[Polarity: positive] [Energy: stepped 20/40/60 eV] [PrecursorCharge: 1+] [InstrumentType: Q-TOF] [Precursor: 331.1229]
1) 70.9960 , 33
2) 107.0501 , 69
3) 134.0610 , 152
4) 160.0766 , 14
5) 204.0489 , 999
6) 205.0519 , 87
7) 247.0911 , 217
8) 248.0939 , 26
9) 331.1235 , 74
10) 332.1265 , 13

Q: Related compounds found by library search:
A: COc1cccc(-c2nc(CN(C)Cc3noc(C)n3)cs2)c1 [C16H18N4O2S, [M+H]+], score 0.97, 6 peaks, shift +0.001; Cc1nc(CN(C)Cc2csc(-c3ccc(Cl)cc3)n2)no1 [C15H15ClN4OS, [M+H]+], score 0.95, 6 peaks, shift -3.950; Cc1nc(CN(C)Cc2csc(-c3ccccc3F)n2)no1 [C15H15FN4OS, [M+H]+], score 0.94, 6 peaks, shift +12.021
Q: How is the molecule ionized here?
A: [M+H]+
Q: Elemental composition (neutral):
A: C16H18N4O2S
Q: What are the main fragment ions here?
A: 247.0911 C13H15N2OS+; 204.0489 C11H10NOS+; 107.0501 C7H7O+
Q: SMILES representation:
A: COc1ccccc1-c1nc(CN(C)Cc2noc(C)n2)cs1
